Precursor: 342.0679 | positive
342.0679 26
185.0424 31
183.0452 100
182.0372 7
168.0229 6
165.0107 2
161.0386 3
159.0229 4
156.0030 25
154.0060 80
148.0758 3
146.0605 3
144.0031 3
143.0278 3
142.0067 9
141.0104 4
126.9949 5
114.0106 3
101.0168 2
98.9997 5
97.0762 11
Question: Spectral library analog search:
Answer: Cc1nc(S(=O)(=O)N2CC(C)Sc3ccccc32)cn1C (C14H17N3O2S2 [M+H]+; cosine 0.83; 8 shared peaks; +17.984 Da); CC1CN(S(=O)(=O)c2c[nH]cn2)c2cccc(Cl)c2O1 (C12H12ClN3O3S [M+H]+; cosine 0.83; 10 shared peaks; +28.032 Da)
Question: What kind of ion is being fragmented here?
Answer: [M+H]+
Question: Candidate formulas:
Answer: C14H13ClF5NO (+0.1 ppm), C14H16ClN3O3S (+1.6 ppm), C10H12N7O5P (-9.2 ppm), C18H16NO2PS (-9.7 ppm); 106 CHNOPSFCl formulas within 10 ppm
Question: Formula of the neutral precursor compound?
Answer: C14H16ClN3O3S
Question: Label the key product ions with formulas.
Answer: 154.0060 C7H5ClNO+, 142.0067 C4H4N3OS+, 97.0762 C5H9N2+
Question: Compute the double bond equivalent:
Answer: 8
Question: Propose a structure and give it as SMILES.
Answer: Cc1nc(S(=O)(=O)N2CC(C)Oc3c(Cl)cccc32)cn1C
Question: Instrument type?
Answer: Bruker timsTOF Pro 2
Question: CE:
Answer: 20/40/60 eV combined
Question: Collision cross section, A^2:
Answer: 168.8
